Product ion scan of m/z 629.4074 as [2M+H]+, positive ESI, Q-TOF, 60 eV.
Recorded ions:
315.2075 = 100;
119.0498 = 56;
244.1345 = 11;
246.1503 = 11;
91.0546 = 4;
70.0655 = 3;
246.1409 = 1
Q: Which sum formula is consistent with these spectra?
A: C19H26N2O2
Q: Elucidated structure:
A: O=C(c1cccc(CN2CCCC2)c1)N1CCC2(CCOC2)C1
